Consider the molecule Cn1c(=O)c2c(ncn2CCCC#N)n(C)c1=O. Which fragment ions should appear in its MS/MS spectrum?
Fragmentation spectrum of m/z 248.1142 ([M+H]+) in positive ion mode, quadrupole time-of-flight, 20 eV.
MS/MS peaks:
> 30 %: 181.073,191.093,248.115. 5–30 %: 124.051. ≤ 5 %: 136.087,163.099.
Collision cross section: 152.1
